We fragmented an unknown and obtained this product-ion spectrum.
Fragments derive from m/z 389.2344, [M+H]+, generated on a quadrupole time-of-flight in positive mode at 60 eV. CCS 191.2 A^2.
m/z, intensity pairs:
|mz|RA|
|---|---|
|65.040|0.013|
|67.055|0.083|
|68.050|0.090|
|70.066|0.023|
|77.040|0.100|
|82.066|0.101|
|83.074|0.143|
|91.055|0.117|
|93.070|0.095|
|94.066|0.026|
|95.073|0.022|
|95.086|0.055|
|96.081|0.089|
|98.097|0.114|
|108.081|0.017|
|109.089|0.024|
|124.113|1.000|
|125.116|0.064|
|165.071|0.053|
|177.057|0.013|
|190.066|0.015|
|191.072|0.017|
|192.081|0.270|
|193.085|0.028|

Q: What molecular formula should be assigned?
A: C24H28N4O
Q: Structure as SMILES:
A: CN(C(=O)NCc1ccc(-c2ccccc2C#N)cc1)C1CC2CCC(C1)N2C
